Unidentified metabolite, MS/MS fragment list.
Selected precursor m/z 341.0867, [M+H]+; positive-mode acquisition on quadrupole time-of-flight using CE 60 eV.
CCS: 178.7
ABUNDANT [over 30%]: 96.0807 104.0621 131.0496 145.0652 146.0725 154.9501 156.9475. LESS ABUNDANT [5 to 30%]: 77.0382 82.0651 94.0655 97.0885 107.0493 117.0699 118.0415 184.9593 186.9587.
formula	C15H21BrN2O2
smiles	CN(C)C(=O)CN1CCC(Oc2cccc(Br)c2)CC1
